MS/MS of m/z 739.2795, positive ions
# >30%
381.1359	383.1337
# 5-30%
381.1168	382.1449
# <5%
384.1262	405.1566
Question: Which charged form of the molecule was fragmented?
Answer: [2M+Na]+
Question: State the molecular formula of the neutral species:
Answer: C20H23ClN2O2
Question: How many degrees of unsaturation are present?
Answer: 10
Question: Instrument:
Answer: Bruker timsTOF Pro 2
Question: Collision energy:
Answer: 20 eV
Question: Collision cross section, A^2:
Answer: 275.6
